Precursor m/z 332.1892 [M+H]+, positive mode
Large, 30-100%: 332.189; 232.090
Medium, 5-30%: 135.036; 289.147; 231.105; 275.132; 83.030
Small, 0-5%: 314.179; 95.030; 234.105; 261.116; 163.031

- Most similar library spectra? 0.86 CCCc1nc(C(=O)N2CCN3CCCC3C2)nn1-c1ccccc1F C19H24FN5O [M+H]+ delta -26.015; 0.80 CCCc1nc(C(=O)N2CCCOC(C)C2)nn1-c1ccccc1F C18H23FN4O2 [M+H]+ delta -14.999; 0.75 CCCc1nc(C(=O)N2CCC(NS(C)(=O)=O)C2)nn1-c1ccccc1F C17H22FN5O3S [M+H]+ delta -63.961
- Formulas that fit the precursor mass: C15H27FN3O2P (-1.7 ppm), C16H27ClFN3O (-2.2 ppm), C17H22FN5O (+3.3 ppm), C11H24F3N5O3 (-3.6 ppm); 23 CHNOPSFCl formulas within 10 ppm
- Identify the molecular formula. C17H22FN5O
- Fragmentation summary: 314.179 C17H21FN5+, 289.147 C15H18FN4O+, 275.132 C14H16FN4O+, 232.090 C12H11FN3O+, 231.105 C12H12FN4+
- Can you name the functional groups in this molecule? amide; secondary amine; benzene ring; aryl fluoride
- Putative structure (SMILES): CC(C)c1nc(C(=O)N2CCCNCC2)nn1-c1ccccc1F
- Instrument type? Bruker timsTOF Pro 2
- Collision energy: stepped 20/40/60 eV
- Collision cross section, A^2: 179.8
